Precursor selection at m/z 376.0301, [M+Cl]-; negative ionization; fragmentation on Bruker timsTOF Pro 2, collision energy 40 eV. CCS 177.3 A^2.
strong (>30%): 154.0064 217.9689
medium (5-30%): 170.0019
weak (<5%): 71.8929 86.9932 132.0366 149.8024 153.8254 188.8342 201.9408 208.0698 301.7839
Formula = C14H16ClN3O3S
Smiles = c1c(C(N)=O)cc(Cl)cc1S(=O)(=O)N(CC#N)C1CCCC1
